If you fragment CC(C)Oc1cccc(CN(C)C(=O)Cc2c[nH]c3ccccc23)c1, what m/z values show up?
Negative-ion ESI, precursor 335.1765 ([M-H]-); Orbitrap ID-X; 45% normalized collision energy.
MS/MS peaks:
93.034:100 130.066:40 136.076:76 146.061:72 156.045:20 157.053:22 162.055:15 185.071:27 293.129:78
